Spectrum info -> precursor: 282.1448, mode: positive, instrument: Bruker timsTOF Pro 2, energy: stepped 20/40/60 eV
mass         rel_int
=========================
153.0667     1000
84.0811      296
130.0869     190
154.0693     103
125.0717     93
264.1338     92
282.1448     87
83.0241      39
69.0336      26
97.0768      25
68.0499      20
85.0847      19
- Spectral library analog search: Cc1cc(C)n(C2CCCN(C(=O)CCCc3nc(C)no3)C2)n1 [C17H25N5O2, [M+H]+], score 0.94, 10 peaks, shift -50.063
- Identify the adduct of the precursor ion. [M+H]+
- Molecular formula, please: C13H19N3O4
- Identify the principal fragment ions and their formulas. 264.1338 C13H18N3O3+; 153.0667 C7H9N2O2+; 130.0869 C6H12NO2+; 125.0717 C6H9N2O+; 84.0811 C5H10N+
- Neutral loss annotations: H2O (water) to 264.1338
- Fingerprint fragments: 84.0811 = tetrahydropyridinium (piperidine type)
- In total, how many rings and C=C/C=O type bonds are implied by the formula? 6
- Title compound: 1-[4-(3-methyl-1,2,4-oxadiazol-5-yl)butanoyl]piperidine-2-carboxylic acid
- Give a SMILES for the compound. Cc1noc(CCCC(=O)N2CCCCC2C(=O)O)n1
